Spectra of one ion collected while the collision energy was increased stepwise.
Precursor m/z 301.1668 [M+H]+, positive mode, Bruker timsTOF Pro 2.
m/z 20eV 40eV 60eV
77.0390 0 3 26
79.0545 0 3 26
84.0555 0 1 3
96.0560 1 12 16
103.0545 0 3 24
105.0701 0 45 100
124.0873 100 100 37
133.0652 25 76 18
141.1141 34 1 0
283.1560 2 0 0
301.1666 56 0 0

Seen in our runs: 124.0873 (C6H10N3+) tops the low-energy scan, 105.0701 (C8H9+) tops the high-energy scan.
What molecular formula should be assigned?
C16H20N4O2
Which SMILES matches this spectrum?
CCC(NC(=O)C1CCOc2ccccc21)c1nc(C)n[nH]1
